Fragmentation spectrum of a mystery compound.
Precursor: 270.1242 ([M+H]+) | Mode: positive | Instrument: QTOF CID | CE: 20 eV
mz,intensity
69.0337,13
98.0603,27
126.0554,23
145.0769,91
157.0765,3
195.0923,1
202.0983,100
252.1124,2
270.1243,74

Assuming [M+H]+, what neutral mass results? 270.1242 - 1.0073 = 269.1169 Da.
My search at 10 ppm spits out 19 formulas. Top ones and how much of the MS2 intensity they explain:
C15H15N3O2 +1.8 ppm, 64%
C10H15F4N3O +6.7 ppm, 55%
C8H12FN9O +7.6 ppm, 56%
The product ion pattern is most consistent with C15H15N3O2 (mass error +1.8 ppm, RDBE 10).
How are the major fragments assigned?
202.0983 C11H12N3O+, loss of C4H4O
145.0769 C9H9N2+, loss of C6H7NO2
126.0554 C6H8NO2+, loss of C9H8N2
98.0603 C5H8NO+, loss of C10H8N2O
69.0337 C4H5O+, loss of C11H11N3O
Likely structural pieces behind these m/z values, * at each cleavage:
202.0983 *NCC(=O)Nc1cnc2ccccc2c1
145.0769 *Nc1cnc2ccccc2c1
126.0554 *C(=O)CNC(=O)C1CC1
98.0603 *CNC(=O)C1CC1
We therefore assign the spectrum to O=C(CNC(=O)C1CC1)Nc1cnc2ccccc2c1, a compound of formula C15H15N3O2.
